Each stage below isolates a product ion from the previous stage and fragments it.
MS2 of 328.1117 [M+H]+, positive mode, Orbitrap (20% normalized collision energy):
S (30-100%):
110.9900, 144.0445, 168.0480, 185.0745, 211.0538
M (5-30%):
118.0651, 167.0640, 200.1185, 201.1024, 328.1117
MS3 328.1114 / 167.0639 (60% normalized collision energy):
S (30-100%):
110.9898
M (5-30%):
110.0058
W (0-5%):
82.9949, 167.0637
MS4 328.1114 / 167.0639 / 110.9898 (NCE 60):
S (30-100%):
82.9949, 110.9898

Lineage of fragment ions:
C17H18N3O2S+, minus C9H7NO2 gives C8H11N2S+
{"formula": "C17H17N3O2S", "smiles": "N(CCCNC(=O)c1cc2ccccc2[nH]1)C(=O)c1cccs1", "name": "N-{3-[(thiophen-2-ylcarbonyl)amino]propyl}-1H-indole-2-carboxamide"}
